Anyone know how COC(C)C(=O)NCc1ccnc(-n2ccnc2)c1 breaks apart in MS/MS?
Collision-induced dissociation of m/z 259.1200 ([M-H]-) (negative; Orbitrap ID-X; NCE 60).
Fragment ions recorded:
41.9983 26 CNO-
55.0189 15 C3H3O-
67.0301 100 C3H3N2-
144.0571 48 C8H6N3-
